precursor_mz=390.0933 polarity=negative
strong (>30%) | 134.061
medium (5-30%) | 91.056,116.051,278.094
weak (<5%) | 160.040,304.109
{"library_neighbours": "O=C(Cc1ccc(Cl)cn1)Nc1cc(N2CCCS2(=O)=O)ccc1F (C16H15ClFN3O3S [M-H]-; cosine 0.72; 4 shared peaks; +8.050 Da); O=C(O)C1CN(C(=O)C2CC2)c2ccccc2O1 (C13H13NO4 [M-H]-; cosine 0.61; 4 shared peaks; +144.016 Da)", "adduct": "[M-H]-", "formula": "C18H18FN3O4S", "fragments": "134.061 C8H8NO-; 116.051 C8H6N-; 91.056 C7H7-", "groups": "amide, aniline nitrogen, sulfonamide, benzene ring, aryl fluoride", "smiles": "NC(=O)c1ccc(CC(=O)Nc2cc(N3CCCS3(=O)=O)ccc2F)cc1", "name": "4-({[5-(1,1-dioxo-1lambda6,2-thiazolidin-2-yl)-2-fluorophenyl]carbamoyl}methyl)benzamide", "instrument": "Bruker timsTOF Pro 2", "collision_energy": "40 eV", "ccs": "195.8"}
